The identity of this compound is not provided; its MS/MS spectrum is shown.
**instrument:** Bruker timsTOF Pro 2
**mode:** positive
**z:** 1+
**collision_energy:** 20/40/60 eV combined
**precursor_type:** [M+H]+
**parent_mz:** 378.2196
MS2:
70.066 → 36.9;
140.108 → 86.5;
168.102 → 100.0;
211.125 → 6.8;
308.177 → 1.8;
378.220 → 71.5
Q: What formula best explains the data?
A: C20H28FN3O3
Q: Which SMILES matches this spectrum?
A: COc1cc(F)ccc1N1CCN(C(=O)C2CCCN2C(=O)C(C)C)CC1
Q: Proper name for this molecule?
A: 1-{2-[4-(4-fluoro-2-methoxyphenyl)piperazine-1-carbonyl]pyrrolidin-1-yl}-2-methylpropan-1-one
